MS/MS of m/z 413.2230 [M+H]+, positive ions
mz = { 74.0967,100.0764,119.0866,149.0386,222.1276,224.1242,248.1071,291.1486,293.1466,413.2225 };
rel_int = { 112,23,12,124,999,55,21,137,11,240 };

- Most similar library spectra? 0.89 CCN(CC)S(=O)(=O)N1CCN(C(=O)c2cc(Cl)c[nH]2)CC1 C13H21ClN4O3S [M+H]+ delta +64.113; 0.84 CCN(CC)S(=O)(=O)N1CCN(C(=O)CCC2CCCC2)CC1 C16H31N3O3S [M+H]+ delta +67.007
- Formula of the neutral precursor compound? C19H32N4O4S
- Which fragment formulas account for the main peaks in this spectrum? 291.1486 C11H23N4O3S+; 74.0967 C4H12N+
- Top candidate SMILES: CCN(CC)S(=O)(=O)N1CCN(C(=O)NCCOc2ccc(C)cc2C)CC1
- Instrument: Bruker timsTOF Pro 2
- Which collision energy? 20 eV
- Collision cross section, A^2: 197.8
